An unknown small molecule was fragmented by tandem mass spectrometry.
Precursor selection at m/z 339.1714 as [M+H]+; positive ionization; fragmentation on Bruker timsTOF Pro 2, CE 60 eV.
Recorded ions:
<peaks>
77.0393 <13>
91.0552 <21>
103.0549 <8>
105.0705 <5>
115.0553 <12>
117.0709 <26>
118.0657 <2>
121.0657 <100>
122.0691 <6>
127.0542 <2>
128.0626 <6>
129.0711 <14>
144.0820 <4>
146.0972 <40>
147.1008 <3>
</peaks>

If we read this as [M+H]+, the neutral should be 339.1714 - 1.0073 = 338.1641 Da.
44 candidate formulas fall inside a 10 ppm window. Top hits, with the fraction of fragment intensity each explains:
C17H23FN2O4 -0.2 ppm, 99%
C13H22N8OS +1.2 ppm, 98%
C20H22N2O3 +3.2 ppm, 99%
C15H23ClN6O +5.7 ppm, 98%
C17H26N2O3S -6.8 ppm, 99%
Coverage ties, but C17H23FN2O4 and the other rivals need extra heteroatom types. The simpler C20H22N2O3 is right (+3.2 ppm; RDBE 11).
With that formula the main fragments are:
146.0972 C10H12N+, loss of C10H11NO3
129.0711 C10H9+, loss of C10H14N2O3
128.0626 C10H8+, loss of C10H15N2O3
121.0657 C8H9O+, loss of C12H14N2O2
117.0709 C9H9+, loss of C11H14N2O3
115.0553 C9H7+, loss of C11H16N2O3
103.0549 C8H7+, loss of C12H16N2O3
91.0552 C7H7+, loss of C13H16N2O3; benzyl/tropylium
77.0393 C6H5+, loss of C14H18N2O3; phenyl
Proposed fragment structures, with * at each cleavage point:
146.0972 *N1CCC(*)(c2ccccc2)C1
121.0657 *Cc1ccc(O)cc1C
103.0549 *Cc1ccc(*)cc1C
91.0552 *c1ccc(*)c(C)c1
Structure: Cc1cc(O)ccc1CC(=O)N1CCC(C(N)=O)(c2ccccc2)C1 (C20H22N2O3).
